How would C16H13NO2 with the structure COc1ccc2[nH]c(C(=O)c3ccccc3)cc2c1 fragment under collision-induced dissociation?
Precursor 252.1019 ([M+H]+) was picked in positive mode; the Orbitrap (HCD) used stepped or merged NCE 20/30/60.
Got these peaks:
mz,intensity,formula
77.0383,5,C6H5+
95.0488,32,
105.0331,100,C7H5O+
252.1016,9,C16H14NO2+
